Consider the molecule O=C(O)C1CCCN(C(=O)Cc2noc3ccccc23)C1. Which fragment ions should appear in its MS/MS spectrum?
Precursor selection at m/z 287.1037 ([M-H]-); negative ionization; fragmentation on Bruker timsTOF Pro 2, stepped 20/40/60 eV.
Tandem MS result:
92.0262 (4) "C6H4O-", 102.0343 (2) "C7H4N-", 118.0300 (4) "C7H4NO-", 120.0223 (4) "C7H4O2-", 128.0720 (100) "C6H10NO2-", 130.0298 (11) "C8H4NO-", 158.0244 (14) "C9H4NO2-", 174.0429 (12) "C9H6N2O2-", 243.1131 (8) "C14H15N2O2-", 287.1033 (18) "C15H15N2O4-"
Collision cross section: 165.9
